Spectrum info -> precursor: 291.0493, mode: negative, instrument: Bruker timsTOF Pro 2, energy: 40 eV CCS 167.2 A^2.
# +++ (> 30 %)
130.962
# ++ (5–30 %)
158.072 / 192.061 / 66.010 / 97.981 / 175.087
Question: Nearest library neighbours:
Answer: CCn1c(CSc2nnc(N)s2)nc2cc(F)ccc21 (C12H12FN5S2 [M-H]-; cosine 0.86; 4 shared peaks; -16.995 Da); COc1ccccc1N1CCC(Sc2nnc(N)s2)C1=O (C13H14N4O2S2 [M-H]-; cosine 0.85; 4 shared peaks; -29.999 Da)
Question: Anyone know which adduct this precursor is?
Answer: [M-H]-
Question: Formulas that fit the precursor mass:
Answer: C11H12N6S2 (+0.3 ppm), C8H19ClFN2O2PS (-4.0 ppm), C11H15ClFN2O2P (+7.6 ppm); 61 CHNOPSFCl formulas within 10 ppm
Question: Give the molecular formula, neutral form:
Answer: C11H12N6S2
Question: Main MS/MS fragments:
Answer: 192.061 C9H10N3S-; 158.072 C9H8N3-; 130.962 C2HN3S2-
Question: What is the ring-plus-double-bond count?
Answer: 9
Question: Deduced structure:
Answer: Cc1cc(C)n2cc(CSc3nnc(N)s3)nc2n1
